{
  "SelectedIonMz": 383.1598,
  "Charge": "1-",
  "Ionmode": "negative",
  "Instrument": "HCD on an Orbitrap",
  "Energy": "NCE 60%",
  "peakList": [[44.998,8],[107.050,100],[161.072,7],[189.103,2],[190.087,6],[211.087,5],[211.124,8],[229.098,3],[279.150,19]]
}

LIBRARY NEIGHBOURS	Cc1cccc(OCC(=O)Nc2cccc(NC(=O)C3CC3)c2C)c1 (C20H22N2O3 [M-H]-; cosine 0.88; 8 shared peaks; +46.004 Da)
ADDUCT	[M+HCOO]-
NEUTRAL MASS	338.1630
FORMULA	C20H22N2O3
FRAGMENTS	279.150 C18H19N2O-; 211.124 C14H15N2-; 211.087 C13H11N2O-; 161.072 C9H9N2O-; 107.050 C7H7O-
SMILES	Cc1ccc(NC(=O)COc2ccccc2C)cc1NC(=O)C1CC1
